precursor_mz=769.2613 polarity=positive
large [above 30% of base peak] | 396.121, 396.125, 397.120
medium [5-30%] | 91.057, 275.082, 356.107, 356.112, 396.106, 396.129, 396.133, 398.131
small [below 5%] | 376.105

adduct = [2M+Na]+
formula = C18H17F2N5O2
smiles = O=C(c1cccc(OCC(F)F)n1)N(Cc1ccccc1)Cc1c[nH]nn1
instrument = Bruker timsTOF Pro 2
collision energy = 60 eV
ccs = 261.9
